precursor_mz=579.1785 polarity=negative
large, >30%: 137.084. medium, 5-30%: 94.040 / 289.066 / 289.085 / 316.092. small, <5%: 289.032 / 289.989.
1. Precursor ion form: [2M-H]-
2. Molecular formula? C14H15ClN4O
3. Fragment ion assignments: 289.085 C14H14ClN4O-, 137.084 C6H9N4-, 94.040 C4H4N3-
4. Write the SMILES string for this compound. O=C(Cc1ccc(Cl)cc1)N1CCC(c2nnc[nH]2)C1
5. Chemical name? 2-(4-chlorophenyl)-1-[3-(4H-1,2,4-triazol-3-yl)pyrrolidin-1-yl]ethan-1-one
6. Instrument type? Bruker timsTOF Pro 2
7. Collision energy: 40 eV
8. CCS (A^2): 232.5
